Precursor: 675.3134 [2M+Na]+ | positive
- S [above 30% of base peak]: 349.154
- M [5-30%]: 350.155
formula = C19H22N2O3
instrument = Bruker timsTOF Pro 2
collision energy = stepped 20/40/60 eV
ccs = 245.5
